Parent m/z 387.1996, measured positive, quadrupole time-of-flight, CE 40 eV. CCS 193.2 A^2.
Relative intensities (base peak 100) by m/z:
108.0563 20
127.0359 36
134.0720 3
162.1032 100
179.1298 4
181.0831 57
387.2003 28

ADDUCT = [M+H]+
FORMULA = C21H24F2N4O
SMILES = O=C(NCC1CCCN1c1cccnn1)C1(c2cc(F)cc(F)c2)CCCC1
NAME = 1-(3,5-difluorophenyl)-N-{[1-(pyridazin-3-yl)pyrrolidin-2-yl]methyl}cyclopentane-1-carboxamide
